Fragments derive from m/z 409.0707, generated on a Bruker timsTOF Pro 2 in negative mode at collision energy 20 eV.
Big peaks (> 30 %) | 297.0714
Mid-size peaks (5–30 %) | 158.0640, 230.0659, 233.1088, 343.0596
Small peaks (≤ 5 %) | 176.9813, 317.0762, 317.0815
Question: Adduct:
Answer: [M+HCOO]-
Question: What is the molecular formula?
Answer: C14H18F2N2O3S2
Question: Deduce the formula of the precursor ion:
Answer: C15H19F2N2O5S2-
Question: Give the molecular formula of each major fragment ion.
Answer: 343.0596 C14H16FN2O3S2-, 297.0714 C13H14FN2O3S-, 158.0640 C7H12NOS-
Question: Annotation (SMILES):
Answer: CCC(C)NC(=O)C1CSCN1S(=O)(=O)c1ccc(F)cc1F
